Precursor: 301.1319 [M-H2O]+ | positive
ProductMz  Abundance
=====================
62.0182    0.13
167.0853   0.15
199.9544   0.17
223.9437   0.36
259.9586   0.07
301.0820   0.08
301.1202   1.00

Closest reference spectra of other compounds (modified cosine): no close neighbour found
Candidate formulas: C10H18F5N5O (-0.4 ppm), C18H17N5O (-0.9 ppm), C8H23F2N7S2 (+1.8 ppm), C10H19ClFN9 (-1.8 ppm); 17 CHNOPSFCl formulas within 5 ppm
What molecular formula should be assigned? C18H17N5O
Identify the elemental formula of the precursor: C18H15N5+
Assigned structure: n1c(C)c(-c2ccccc2OC)c2nc(C)cc(-n3ccnc3)n12
Instrument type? Orbitrap ID-X
CE: 20% (normalized)
